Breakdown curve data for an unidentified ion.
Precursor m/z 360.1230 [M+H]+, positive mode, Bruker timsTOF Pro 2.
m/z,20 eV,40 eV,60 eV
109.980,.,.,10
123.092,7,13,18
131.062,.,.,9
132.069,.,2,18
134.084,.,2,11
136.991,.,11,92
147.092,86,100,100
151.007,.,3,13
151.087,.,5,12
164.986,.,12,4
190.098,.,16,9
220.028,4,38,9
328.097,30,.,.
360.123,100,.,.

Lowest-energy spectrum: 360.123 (C17H19ClN5O2+) on top. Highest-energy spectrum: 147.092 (C9H11N2+) on top.
1. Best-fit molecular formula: C17H18ClN5O2
2. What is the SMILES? C(#N)c1cnc(C(=O)N2CC(OC)CC2c2nc(C)c(C)[nH]2)c(Cl)c1
